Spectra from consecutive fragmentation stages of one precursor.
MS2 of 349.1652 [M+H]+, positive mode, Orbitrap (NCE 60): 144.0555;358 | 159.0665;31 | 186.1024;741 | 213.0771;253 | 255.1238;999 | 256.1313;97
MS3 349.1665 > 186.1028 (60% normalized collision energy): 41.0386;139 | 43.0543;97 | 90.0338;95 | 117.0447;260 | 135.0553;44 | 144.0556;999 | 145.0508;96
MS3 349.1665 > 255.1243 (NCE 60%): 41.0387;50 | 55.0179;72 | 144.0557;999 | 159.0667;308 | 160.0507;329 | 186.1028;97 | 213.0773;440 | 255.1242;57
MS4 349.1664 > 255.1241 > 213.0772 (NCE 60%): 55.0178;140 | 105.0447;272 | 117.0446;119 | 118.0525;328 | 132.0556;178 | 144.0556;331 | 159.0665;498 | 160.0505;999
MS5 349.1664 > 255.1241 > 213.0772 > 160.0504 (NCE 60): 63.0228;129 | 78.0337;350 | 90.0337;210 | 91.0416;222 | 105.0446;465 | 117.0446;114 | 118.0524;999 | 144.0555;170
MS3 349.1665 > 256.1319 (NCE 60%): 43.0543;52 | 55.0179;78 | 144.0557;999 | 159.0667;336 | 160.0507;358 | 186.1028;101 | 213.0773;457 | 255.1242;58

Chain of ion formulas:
C20H21N4O2+ -(C6H6O)-> C14H15N4O+ -(C3H6)-> C11H9N4O+ -(C3H3N)-> C8H6N3O+
C20H21N4O2+ -(C6H5O)-> C14H16N4O+
formula	C20H20N4O2
smiles	CCCn1cnc2ccc(-c3noc(C(C)Oc4ccccc4)n3)cc21
name	6-[5-(1-PHENOXYETHYL)-1,2,4-OXADIAZOL-3-YL]-1-PROPYL-1H-1,3-BENZODIAZOLE
